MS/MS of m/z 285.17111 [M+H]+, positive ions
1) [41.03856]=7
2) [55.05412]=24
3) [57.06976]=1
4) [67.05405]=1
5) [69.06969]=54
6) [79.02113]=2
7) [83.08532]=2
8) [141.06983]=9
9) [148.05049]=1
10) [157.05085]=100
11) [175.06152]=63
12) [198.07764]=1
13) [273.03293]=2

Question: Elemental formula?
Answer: C16H20N4O
Question: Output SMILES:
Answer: N#Cc1ncc2cc(CO)n(CCC3CCCCC3)c2n1
Question: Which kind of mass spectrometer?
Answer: Orbitrap ID-X
Question: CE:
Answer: 60% (normalized)
